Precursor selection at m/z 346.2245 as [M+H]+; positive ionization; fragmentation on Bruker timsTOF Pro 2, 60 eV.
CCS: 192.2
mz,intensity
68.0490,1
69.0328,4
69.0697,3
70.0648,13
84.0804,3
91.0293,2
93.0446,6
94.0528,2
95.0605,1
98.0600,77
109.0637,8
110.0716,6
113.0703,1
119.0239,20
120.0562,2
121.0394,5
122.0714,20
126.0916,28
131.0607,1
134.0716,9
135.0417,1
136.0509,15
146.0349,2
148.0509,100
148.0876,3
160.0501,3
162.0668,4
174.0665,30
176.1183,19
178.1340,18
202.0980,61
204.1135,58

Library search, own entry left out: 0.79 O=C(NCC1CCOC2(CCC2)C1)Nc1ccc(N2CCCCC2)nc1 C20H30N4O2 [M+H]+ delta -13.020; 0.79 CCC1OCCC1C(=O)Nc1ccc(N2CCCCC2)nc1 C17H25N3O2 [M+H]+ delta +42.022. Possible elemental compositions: C13H30F3N5S (-0.5 ppm), C10H29ClFN9O (+1.3 ppm), C18H27N5O2 (+2.2 ppm), C13H25F2N9 (-8.3 ppm); 19 CHNOPSFCl formulas within 10 ppm. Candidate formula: C18H27N5O2. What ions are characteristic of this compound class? 70.0648 = pyrrolinium (proline/pyrrolidine immonium). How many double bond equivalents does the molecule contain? 8. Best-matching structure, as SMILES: O=C(NCCCN1CCCC1=O)Nc1ccc(N2CCCCC2)nc1.
